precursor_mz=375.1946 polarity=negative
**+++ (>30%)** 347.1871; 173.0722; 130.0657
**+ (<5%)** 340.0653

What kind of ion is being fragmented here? [M-H]-
Chemical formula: C21H24N6O
Enter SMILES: c1cccc(-c2cn(CC(=O)NC3CCN(Cc4cccnc4)CC3)nn2)c1
Instrument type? Bruker timsTOF Pro 2
CE: 20 eV
CCS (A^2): 219.7
